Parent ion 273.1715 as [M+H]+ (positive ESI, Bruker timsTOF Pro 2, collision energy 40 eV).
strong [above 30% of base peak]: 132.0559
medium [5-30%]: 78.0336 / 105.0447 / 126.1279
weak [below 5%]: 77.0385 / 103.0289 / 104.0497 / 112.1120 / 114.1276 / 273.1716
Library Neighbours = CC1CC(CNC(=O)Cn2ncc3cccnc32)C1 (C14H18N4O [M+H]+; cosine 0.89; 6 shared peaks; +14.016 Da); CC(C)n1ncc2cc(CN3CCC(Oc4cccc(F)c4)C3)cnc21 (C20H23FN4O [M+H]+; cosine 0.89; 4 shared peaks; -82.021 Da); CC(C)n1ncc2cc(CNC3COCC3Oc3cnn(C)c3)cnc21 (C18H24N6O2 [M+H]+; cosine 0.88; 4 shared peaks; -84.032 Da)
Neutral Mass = 272.1637
Candidate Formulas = C15H20N4O (+1.9 ppm), C12H21FN4O2 (-2.3 ppm), C10H20F4N4 (+6.7 ppm); 10 CHNOPSFCl formulas within 10 ppm
Formula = C15H20N4O
Groups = amide, pyridine, pyrazole, long alkyl chain
Smiles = O=C(Cn1ncc2cccnc21)N1CCCCCCC1
